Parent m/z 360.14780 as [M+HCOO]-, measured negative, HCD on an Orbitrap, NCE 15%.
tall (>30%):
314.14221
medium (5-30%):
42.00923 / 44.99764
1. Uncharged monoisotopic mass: 315.1495
2. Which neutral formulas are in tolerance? C16H18FN5O (+0.2 ppm), C8H22FN7O3S (+2.3 ppm), C15H25NO4S (-2.6 ppm), C8H25N7O2S2 (-4.8 ppm); 16 CHNOPSFCl formulas within 5 ppm
3. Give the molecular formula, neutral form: C16H18FN5O
4. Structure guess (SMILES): CCCCn1nnnc1NCc1ccc(-c2ccc(F)cc2)o1
